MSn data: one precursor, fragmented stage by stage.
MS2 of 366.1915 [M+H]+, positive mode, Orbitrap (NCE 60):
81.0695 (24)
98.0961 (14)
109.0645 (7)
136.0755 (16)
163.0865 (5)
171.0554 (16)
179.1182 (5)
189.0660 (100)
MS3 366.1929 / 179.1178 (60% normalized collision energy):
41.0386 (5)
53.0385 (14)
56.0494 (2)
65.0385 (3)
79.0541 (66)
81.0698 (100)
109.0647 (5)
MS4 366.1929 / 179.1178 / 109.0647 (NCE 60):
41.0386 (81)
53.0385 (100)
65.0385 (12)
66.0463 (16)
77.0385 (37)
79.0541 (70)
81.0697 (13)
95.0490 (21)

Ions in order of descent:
C20H24N5O2+, minus C10H9N3O gives C10H15N2O+, minus C3H6N2 gives C7H9O+
FORMULA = C20H23N5O2
SMILES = n1oc(C2(NC(=O)c3cc(-c4ccccc4)n[nH]3)CCCCC2)nc1CC
NAME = N-[1-(3-ETHYL-1,2,4-OXADIAZOL-5-YL)CYCLOHEXYL]-3-PHENYL-1H-PYRAZOLE-5-CARBOXAMIDE
